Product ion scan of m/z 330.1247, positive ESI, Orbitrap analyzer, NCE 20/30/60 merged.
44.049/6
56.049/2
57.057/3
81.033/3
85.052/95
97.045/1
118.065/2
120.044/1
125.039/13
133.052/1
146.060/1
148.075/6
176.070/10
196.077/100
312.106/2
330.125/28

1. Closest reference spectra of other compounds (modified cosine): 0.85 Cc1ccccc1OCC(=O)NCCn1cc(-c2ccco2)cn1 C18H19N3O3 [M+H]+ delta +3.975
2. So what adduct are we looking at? [M+H]+
3. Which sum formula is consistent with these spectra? C17H16FN3O3
4. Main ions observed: 196.077 C10H11FNO2+, 176.070 C10H10NO2+, 148.075 C9H10NO+, 125.039 C7H6FO+, 85.052 C4H7NO+, 44.049 C2H6N+
5. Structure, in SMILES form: O=C(COc1ccccc1F)NCCn1cc(-c2ccoc2)cn1
